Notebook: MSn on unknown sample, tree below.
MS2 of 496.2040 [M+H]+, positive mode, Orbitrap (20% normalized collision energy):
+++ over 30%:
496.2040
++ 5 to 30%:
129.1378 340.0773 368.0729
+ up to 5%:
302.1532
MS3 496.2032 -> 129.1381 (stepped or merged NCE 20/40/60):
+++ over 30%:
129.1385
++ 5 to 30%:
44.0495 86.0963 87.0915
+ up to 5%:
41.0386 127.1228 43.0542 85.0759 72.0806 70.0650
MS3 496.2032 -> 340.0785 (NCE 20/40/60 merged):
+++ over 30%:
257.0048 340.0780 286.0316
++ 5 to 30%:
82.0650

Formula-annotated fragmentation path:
C22H34N5O4S2+ -(C15H17N3O4S2)-> C7H17N2+
C22H34N5O4S2+ -(C8H16N2O)-> C14H18N3O3S2+
Formula: C22H33N5O4S2
Smiles: CCCN1CCN(C(=O)C2CCN(S(=O)(=O)c3cc(-c4noc(CC)n4)sc3C)CC2)CC1
